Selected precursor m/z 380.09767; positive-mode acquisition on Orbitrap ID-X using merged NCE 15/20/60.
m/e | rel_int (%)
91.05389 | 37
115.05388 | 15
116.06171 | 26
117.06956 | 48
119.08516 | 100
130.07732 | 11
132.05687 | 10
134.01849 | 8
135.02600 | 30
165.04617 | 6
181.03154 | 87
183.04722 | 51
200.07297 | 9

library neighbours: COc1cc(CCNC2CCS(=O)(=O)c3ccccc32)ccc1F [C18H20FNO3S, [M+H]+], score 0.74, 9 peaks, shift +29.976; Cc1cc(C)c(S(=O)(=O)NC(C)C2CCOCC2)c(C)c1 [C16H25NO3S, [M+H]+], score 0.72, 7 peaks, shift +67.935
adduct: [M+H]+
formula: C18H21NO4S2
fragments: 183.04722 C9H11O2S+; 181.03154 C9H9O2S+; 119.08516 C9H11+
rdbe: 9
smiles: Cc1ccc(CCS(=O)(=O)NC2CS(=O)(=O)Cc3ccccc32)cc1
